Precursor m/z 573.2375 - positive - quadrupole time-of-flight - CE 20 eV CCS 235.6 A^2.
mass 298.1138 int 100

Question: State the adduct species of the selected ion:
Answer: [2M+Na]+
Question: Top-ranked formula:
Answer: C12H16F3N3O
Question: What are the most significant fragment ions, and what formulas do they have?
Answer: 298.1138 C12H16F3N3NaO+
